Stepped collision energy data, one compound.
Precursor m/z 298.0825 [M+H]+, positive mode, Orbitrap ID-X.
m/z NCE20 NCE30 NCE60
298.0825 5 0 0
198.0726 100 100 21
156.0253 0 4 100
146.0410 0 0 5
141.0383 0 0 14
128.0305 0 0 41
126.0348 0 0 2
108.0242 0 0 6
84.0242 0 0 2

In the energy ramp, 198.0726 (C10H10F2NO+) starts as the base peak and 156.0253 (C7H4F2NO+) ends as it.
{"fragments": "198.0726 C10H10F2NO+; 156.0253 C7H4F2NO+; 141.0383 C7H5F2N+; 128.0305 C6H4F2N+", "formula": "C13H13F2N3OS", "smiles": "c1c(C(=O)Nc2nccs2)cc(F)c(NCCC)c1F", "name": "3,5-difluoro-4-(propylamino)-N-(1,3-thiazol-2-yl)benzamide"}
